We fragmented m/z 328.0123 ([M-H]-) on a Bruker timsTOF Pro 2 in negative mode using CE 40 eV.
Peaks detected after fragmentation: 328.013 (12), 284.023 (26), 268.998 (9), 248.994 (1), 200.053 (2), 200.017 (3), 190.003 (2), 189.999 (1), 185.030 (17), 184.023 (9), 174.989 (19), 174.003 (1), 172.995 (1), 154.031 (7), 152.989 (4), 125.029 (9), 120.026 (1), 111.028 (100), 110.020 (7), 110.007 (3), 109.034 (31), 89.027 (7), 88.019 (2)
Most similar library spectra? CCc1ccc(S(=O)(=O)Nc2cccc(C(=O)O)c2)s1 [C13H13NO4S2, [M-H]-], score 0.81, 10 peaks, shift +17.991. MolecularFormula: C13H12FNO4S2. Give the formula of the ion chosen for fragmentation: C13H11FNO4S2-. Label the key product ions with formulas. 284.023 C12H11FNO2S2-; 174.989 C6H7O2S2-; 154.031 C7H5FNO2-; 152.989 C6H3NO2S-; 111.028 C6H7S-; 110.020 C6H6S-; 89.027 C6H3N-. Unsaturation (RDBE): 8. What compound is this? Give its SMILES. CCc1ccc(S(=O)(=O)Nc2cc(C(=O)O)ccc2F)s1.
